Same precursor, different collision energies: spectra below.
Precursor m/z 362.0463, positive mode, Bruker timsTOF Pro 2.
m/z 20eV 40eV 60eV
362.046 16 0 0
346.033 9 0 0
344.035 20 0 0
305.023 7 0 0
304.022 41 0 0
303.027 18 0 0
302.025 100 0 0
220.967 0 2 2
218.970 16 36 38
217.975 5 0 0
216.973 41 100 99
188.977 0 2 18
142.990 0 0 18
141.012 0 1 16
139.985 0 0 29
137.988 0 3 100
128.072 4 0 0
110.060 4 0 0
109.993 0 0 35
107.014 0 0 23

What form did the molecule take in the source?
[M+H]+
Annotated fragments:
344.035 C14H15ClNO5S+; 302.025 C12H13ClNO4S+; 216.973 C8H6ClO3S+; 188.977 C7H6ClO2S+; 141.012 C7H6ClO+; 107.014 C6H3O2+
Top-ranked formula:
C14H16ClNO6S
Chemical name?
2-[4-(2-chloro-5-methanesulfonylbenzoyl)morpholin-2-yl]acetic acid
Structure, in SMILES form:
c1(C(=O)N2CCOC(CC(=O)O)C2)cc(S(C)(=O)=O)ccc1Cl
